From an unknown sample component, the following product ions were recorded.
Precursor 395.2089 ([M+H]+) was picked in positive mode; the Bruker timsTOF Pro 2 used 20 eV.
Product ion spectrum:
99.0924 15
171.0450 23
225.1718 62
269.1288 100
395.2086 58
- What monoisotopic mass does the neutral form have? 394.2005
- Any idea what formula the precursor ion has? C22H27N4O3+
- Can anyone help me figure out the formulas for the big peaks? 269.1288 C16H17N2O2+; 225.1718 C11H21N4O+; 171.0450 C11H7O2+
- Can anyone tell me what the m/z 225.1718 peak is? C11H21N4O+
- Neutral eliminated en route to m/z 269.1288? C6H10N2O
- Neutral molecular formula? C22H26N4O3
- From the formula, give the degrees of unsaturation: 12
- Groups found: amide, phenol, tertiary amine, benzene ring, piperazine
- Which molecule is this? 3-{4-[(5-tert-butyl-1,2,4-oxadiazol-3-yl)methyl]piperazine-1-carbonyl}naphthalen-2-ol
- Deduced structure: CC(C)(C)c1nc(CN2CCN(C(=O)c3cc4ccccc4cc3O)CC2)no1
